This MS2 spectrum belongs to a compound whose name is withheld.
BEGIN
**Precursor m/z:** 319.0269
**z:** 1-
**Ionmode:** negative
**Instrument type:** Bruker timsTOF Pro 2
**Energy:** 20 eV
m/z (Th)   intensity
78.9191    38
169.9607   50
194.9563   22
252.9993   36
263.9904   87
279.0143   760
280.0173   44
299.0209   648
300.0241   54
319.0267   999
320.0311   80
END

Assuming [M-H]-, subtracting the adduct gives 319.0269 + 1.0073 = 320.0342 Da for the neutral.
Elemental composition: C12H15BrF2N2O, +1.9 ppm, RDBE 5.
Fragment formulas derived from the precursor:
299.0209 C12H13BrFN2O-, loss of hydrogen fluoride (FH)
279.0143 C12H12BrN2O-, loss of F2H2
263.9904 C11H9BrN2O-, loss of CH5F2
252.9993 C10H10BrN2O-, loss of C2H4F2
169.9607 C6H5BrN-, loss of C6H9F2NO
78.9191 Br-, loss of C12H14F2N2O; bromide
Substructures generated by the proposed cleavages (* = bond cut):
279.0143 *C(*)(C)C(C)(C)NC(=O)c1cncc(Br)c1C
252.9993 *C(C)(C)NC(=O)c1cncc(Br)c1C
169.9607 *c1cncc(Br)c1C
The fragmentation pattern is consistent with Cc1c(Br)cncc1C(=O)NC(C)(C)C(C)(F)F, formula C12H15BrF2N2O.
